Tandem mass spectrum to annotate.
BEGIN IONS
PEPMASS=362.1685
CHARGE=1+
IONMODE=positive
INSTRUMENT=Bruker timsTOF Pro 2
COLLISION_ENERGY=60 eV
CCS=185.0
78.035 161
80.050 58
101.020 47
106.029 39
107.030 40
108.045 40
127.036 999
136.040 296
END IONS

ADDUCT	[M+H]+
FORMULA	C19H21F2N3O2
GROUPS	amide; methoxy; tertiary amine; benzene ring; pyridine; piperidine; aryl fluoride
SMILES	COc1ncccc1C(=O)NC1CCN(Cc2ccc(F)c(F)c2)CC1
